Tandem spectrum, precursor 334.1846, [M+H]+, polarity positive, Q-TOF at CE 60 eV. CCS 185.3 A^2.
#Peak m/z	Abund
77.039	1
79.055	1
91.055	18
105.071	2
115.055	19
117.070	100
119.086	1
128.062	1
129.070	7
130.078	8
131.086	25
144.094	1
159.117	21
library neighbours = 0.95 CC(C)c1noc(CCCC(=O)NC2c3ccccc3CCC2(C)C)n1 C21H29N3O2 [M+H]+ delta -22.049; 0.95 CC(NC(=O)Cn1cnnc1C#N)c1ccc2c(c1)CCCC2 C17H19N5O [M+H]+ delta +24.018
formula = C19H27NO2S
smiles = CC(NC(=O)CSCC1(C)COC1)c1ccc2c(c1)CCCC2
name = 2-{[(3-methyloxetan-3-yl)methyl]sulfanyl}-N-[1-(5,6,7,8-tetrahydronaphthalen-2-yl)ethyl]acetamide
